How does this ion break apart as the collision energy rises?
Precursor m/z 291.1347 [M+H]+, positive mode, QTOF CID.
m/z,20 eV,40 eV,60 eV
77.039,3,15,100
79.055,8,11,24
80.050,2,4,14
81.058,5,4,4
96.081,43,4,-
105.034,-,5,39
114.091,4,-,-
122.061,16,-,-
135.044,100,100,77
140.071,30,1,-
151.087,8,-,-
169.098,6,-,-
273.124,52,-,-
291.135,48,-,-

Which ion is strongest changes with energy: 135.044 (C8H7O2+) at the low end, 77.039 (C6H5+) at the high end.
1. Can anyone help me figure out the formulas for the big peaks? 273.124 C15H17N2O3+; 140.071 C7H10NO2+; 135.044 C8H7O2+; 122.061 C7H8NO+; 105.034 C7H5O+; 96.081 C6H10N+; 80.050 C5H6N+; 79.055 C6H7+
2. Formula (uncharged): C15H18N2O4
3. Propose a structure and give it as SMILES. O=C(NCc1cccc2c1OCO2)N1CC(O)(C2CC2)C1
